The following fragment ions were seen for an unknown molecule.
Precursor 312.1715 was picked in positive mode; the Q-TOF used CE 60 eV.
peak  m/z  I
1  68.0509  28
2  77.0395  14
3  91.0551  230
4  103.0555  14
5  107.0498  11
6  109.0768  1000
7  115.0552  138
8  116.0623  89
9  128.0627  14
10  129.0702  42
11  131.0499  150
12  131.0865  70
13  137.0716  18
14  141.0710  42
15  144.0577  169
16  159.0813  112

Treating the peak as [M+H]+ leaves a neutral of 312.1715 - 1.0073 = 311.1642 Da.
Accurate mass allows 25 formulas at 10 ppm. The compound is C18H21N3O2 (+2.7 ppm, 10 rings plus double bonds).
Interpretation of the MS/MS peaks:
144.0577 C8H6N3+, loss of C10H16O2
131.0499 C9H7O+, loss of C9H15N3O
115.0552 C9H7+, loss of C9H15N3O2
109.0768 C6H9N2+, loss of C12H13NO2
91.0551 C7H7+, loss of C11H15N3O2
Product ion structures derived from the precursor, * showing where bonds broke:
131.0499 *c1oc2ccccc2c1C
109.0768 *Cc1c(C)n[nH]c1C
The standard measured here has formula C18H21N3O2 and structure Cc1n[nH]c(C)c1CC(=O)NC(C)c1oc2ccccc2c1C.
